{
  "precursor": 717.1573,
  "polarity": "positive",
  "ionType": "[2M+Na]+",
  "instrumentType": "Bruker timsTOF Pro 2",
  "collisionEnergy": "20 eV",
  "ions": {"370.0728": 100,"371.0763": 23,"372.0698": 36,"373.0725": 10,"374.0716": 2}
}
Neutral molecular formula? C17H15ClFN3O2
Product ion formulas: 370.0728 C17H15ClFN3NaO2+
